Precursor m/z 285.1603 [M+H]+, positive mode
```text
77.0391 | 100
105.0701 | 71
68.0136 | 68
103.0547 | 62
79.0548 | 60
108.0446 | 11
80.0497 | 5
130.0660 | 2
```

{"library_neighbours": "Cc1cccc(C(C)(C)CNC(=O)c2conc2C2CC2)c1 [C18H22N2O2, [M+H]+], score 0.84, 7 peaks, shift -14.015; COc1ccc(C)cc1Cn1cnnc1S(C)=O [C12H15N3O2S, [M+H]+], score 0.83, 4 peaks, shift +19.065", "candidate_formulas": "C10H20N8S (-0.5 ppm), C9H22ClFN6O (+0.9 ppm), C11H26Cl2N4 (-1.5 ppm), C17H20N2O2 (+1.9 ppm), C10H25FN4S2 (+9.0 ppm); 23 CHNOPSFCl formulas within 10 ppm", "formula": "C17H20N2O2", "fragments": "105.0701 C8H9+, 103.0547 C8H7+, 79.0548 C6H7+, 77.0391 C6H5+, 68.0136 C3H2NO+", "diagnostic_ions": "77.0391 = phenyl", "smiles": "n1occ(C(=O)N(CC)CCc2ccccc2)c1C1CC1", "instrument": "Bruker timsTOF Pro 2", "collision_energy": "60 eV", "ccs": "163.4"}
